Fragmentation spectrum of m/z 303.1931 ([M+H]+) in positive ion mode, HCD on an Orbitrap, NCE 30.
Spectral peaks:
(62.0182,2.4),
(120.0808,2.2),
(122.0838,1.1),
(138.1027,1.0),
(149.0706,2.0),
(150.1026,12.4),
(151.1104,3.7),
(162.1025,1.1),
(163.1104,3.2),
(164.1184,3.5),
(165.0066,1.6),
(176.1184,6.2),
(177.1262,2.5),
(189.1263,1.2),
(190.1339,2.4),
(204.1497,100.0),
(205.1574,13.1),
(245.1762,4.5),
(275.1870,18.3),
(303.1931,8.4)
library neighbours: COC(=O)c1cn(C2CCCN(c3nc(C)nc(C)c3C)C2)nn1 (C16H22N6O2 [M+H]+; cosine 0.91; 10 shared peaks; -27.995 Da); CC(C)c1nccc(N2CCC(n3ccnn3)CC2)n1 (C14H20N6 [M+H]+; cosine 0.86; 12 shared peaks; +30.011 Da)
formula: C15H22N6O
rdbe: 8
smiles: C1C(n2cc(CO)nn2)CCCN1c1ccnc(C(C)C)n1
